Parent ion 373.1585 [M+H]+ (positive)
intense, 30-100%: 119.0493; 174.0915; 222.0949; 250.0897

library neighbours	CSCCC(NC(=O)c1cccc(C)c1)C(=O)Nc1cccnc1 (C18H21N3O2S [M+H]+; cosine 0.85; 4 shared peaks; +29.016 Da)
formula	C20H24N2O3S
groups	amide, methoxy, thioether, benzene ring
smiles	COc1ccc(NC(=O)C(CCSC)NC(=O)c2ccc(C)cc2)cc1
instrument	Orbitrap ID-X
collision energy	20% (normalized)
